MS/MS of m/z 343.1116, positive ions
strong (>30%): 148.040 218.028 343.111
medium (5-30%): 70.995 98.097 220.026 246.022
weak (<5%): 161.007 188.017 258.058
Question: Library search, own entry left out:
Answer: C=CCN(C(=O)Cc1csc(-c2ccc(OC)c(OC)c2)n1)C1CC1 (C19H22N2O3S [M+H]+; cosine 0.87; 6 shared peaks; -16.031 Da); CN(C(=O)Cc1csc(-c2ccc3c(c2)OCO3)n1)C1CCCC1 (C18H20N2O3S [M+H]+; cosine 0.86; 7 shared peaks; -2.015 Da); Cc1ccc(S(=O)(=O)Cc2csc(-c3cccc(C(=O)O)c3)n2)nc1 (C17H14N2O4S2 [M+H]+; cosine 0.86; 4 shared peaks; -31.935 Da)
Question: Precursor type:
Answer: [M+H]+
Question: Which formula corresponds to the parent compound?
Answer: C18H18N2O3S
Question: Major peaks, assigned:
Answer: 246.022 C12H8NO3S+, 218.028 C11H8NO2S+, 188.017 C10H6NOS+, 98.097 C6H12N+
Question: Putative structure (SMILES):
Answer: O1COc2ccc(-c3nc(CC(=O)N(CC=C)CC=C)cs3)cc21
Question: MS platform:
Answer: Bruker timsTOF Pro 2
Question: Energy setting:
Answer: stepped 20/40/60 eV
Question: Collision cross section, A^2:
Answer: 181.6
